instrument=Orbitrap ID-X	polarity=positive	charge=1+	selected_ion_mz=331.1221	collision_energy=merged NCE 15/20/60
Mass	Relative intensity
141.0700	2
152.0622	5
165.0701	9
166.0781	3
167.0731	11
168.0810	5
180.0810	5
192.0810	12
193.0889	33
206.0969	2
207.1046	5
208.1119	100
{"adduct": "[M+H]+", "formula": "C16H18N4O2S", "smiles": "CC(C)(NS(C)(=O)=O)c1cn(-c2cccc3ccccc23)nn1", "name": "N-{2-[1-(naphthalen-1-yl)-1H-1,2,3-triazol-4-yl]propan-2-yl}methanesulfonamide"}
